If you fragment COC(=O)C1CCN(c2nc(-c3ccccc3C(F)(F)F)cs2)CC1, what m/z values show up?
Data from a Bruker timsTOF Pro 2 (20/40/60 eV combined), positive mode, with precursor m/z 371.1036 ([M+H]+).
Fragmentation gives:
82.066  3 C5H8N+, 95.050  3 C6H7O+, 127.076  5 C7H11O2+, 134.040  2, 139.036  9, 151.036  3, 178.012  4, 183.008  76, 185.004  4, 237.029  14 C11H7F2N2S+, 291.076  4 C15H13F2N2S+, 319.071  4 C16H13F2N2OS+, 331.091  7 C17H16FN2O2S+, 351.098  61 C17H17F2N2O2S+, 353.096  5 C17H16F3N2OS+, 371.104  100 C17H18F3N2O2S+
Collision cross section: 179.4
